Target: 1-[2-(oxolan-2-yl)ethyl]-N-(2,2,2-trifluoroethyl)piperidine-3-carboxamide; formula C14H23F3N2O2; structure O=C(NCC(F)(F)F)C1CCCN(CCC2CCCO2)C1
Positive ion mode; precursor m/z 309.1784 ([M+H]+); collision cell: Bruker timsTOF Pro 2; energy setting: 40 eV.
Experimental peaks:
309.1789 123 C14H24F3N2O2+
223.1061 999 C9H14F3N2O+
210.1493 34 C12H20NO2+
182.1544 38 C11H20NO+
180.0638 315 C7H9F3NO+
112.0761 64 C6H10NO+
112.0375 21 C3H5F3N+
98.0966 93 C6H12N+
84.0809 92 C5H10N+
81.0701 47 C6H9+
